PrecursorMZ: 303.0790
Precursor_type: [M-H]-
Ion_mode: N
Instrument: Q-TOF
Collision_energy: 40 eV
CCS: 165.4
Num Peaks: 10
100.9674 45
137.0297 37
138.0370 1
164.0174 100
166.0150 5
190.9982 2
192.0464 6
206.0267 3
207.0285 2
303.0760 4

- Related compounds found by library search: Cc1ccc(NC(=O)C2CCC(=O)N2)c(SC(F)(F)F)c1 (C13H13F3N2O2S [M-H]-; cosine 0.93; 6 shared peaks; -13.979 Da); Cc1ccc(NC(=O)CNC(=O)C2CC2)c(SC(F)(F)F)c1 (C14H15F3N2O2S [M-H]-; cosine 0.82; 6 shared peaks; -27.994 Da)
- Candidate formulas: C8H21N2O6PS (+1.6 ppm), C13H15F3N2OS (+1.8 ppm), C13H18FO5P (-4.3 ppm); 64 CHNOPSFCl formulas within 10 ppm
- Which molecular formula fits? C13H15F3N2OS
- Calc. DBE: 6
- State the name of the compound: N-{4-methyl-2-[(trifluoromethyl)sulfanyl]phenyl}pyrrolidine-3-carboxamide
- Structure, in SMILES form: Cc1ccc(NC(=O)C2CCNC2)c(SC(F)(F)F)c1
